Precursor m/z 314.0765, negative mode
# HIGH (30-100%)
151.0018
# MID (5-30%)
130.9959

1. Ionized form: [M-H]-
2. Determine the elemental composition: C16H14FN3OS
3. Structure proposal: c1cc(F)c2cc(C(=O)NC3CCc4nccn4C3)sc2c1
4. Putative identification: 4-fluoro-N-{5H,6H,7H,8H-imidazo[1,2-a]pyridin-6-yl}-1-benzothiophene-2-carboxamide
5. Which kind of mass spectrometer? Bruker timsTOF Pro 2
6. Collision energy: 60 eV
7. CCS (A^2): 186.1
